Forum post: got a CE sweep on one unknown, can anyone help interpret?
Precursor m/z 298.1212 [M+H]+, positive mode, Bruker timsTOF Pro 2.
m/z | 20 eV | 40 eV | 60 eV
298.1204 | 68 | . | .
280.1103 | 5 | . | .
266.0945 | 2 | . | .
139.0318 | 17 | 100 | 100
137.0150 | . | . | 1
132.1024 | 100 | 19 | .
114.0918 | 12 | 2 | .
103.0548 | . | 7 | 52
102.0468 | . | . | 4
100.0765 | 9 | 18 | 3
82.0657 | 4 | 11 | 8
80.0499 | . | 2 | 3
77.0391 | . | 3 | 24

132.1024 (C6H14NO2+) dominates at low energy and 139.0318 (C8H8Cl+) at high energy.
1. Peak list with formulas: 139.0318 C8H8Cl+, 132.1024 C6H14NO2+, 114.0918 C6H12NO+, 103.0548 C8H7+, 100.0765 C5H10NO+, 82.0657 C5H8N+, 77.0391 C6H5+
2. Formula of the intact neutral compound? C15H20ClNO3
3. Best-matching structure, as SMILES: COC1CC(CO)N(C(=O)Cc2cccc(C)c2Cl)C1
